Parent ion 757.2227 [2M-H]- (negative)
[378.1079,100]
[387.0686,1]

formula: C18H16F3N3O3
instrument: Bruker timsTOF Pro 2
collision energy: 20 eV
ccs: 267.2
